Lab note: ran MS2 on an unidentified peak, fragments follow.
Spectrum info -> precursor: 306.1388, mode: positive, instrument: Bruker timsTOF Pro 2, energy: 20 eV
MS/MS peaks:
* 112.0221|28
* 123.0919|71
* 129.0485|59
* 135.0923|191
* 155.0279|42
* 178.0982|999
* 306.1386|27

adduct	[M+H]+
formula	C14H19N5OS
name	1-{[2-(dimethylamino)pyridin-3-yl]methyl}-3-[(5-methyl-1,3-thiazol-2-yl)methyl]urea
smiles	Cc1cnc(CNC(=O)NCc2cccnc2N(C)C)s1
